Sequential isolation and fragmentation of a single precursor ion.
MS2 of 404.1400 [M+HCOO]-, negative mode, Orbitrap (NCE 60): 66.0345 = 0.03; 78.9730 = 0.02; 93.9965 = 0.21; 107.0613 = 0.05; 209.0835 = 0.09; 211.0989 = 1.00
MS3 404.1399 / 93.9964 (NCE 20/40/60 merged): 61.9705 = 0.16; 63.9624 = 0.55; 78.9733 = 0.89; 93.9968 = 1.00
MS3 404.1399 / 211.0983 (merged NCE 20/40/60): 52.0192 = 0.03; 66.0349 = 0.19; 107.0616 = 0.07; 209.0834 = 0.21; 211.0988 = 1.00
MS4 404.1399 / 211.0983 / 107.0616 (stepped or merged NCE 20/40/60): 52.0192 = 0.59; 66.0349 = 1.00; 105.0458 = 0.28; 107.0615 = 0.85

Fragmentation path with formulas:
C18H22N5O4S-, minus C17H18N4O2 gives CH4NO2S-
C18H22N5O4S-, minus C6H11NO4S gives C12H11N4-
- Molecular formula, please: C17H21N5O2S
- Molecular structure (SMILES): CS(=O)(=O)NC1CC(Nc2nc(-c3cccnc3)nc3c2CCC3)C1
